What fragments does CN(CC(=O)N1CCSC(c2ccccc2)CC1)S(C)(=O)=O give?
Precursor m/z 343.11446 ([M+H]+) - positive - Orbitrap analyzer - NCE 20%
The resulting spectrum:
**intense, >30%** 117.06946 [C9H9+]
**moderate, 5-30%** 122.02664 [C3H8NO2S+], 239.05207 [C7H15N2O3S2+], 343.11457 [C15H23N2O3S2+]
**faint, <5%** 196.00956
